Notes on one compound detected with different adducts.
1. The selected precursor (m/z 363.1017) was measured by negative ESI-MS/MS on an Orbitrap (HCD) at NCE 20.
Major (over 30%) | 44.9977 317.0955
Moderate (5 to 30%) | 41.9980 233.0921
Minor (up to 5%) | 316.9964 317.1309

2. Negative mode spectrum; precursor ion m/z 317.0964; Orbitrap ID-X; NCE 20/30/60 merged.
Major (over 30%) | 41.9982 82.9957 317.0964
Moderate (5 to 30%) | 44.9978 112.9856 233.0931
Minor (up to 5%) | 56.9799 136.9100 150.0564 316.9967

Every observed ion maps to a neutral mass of 318.1035 from 363.1017 as [M+HCOO]-, 318.1037 from 317.0964 as [M-H]-.
1. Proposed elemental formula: C16H18N2O3S
2. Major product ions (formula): from the [M+HCOO]- precursor, 317.0955 C16H17N2O3S-; 233.0921 C12H13N2O3-; 41.9980 CNO-
3. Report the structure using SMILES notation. s1cccc1C(=O)NCCNC(=O)c1cccc(C)c1OC
